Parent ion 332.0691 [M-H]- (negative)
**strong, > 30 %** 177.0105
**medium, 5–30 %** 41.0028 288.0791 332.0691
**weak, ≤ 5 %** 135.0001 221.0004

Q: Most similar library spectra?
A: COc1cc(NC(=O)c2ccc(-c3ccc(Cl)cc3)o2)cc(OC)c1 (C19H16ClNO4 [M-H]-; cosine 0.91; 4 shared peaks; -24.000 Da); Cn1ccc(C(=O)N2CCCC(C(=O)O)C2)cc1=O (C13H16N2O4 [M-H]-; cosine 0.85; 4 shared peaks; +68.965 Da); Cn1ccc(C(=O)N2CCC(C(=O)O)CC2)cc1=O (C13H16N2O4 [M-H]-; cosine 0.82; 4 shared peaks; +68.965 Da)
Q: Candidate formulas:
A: C15H18ClF2NOS (-0.6 ppm), C17H16ClNO4 (-1.2 ppm), C11H11N9O2S (+2.2 ppm), C10H16ClN7O2S (-3.3 ppm); 40 CHNOPSFCl formulas within 5 ppm
Q: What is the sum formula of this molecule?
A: C17H16ClNO4
Q: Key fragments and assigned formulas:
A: 288.0791 C16H15ClNO2-; 177.0105 C10H6ClO-; 41.0028 C2HO-
Q: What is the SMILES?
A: O=C(O)C1CCCN(C(=O)c2ccc(-c3ccccc3Cl)o2)C1
Q: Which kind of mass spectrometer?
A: Orbitrap ID-X
Q: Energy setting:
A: NCE 30%
